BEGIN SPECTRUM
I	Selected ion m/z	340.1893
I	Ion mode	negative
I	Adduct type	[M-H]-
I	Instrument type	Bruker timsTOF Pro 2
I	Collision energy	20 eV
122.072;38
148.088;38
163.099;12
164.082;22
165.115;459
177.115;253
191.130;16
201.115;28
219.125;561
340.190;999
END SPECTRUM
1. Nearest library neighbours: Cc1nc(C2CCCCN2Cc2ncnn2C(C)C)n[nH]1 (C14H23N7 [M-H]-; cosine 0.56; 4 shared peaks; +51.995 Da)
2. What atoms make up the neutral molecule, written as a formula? C17H23N7O
3. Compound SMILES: Cc1nc(C2CCCCN2Cc2cc(-c3cnn(C)c3C)no2)n[nH]1
